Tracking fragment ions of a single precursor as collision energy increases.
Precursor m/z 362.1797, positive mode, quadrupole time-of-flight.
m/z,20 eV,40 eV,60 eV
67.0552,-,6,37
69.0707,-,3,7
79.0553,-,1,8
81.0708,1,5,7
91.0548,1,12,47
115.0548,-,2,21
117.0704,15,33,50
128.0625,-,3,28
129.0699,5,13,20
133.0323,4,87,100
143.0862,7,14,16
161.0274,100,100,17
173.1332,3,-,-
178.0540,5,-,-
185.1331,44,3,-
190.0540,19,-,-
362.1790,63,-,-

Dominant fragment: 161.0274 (C6H9O3S+) at low energy, 133.0323 (C5H9O2S+) at high energy.
ADDUCT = [M+H]+
FRAGMENTS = 190.0540 C7H12NO3S+, 185.1331 C14H17+, 161.0274 C6H9O3S+, 143.0862 C11H11+, 133.0323 C5H9O2S+, 129.0699 C10H9+, 128.0625 C10H8+, 117.0704 C9H9+
FORMULA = C20H27NO3S
SMILES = O=C(C1CCS(=O)(=O)CC1)N1CC2(CCCCC2)C1c1ccccc1
